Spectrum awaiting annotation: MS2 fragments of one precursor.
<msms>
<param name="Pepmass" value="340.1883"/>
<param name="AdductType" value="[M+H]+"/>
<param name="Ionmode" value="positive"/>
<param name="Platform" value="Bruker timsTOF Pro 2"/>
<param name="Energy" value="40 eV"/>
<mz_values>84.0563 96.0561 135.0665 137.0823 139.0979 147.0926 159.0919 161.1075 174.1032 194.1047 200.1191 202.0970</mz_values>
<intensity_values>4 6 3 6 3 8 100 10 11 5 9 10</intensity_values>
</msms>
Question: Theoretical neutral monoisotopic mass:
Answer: 339.1808
Question: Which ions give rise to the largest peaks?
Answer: 202.0970 C11H12N3O+, 200.1191 C12H14N3+, 174.1032 C10H12N3+, 161.1075 C10H13N2+, 159.0919 C10H11N2+
Question: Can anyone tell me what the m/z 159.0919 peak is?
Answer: C10H11N2+
Question: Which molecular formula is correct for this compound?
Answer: C17H21N7O
Question: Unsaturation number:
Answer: 11
Question: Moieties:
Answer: amide, secondary amine, benzene ring, imidazole
Question: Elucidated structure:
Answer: Cc1cccc2nc(CNC(=O)C3Cn4c(C)nnc4CN3)n(C)c12
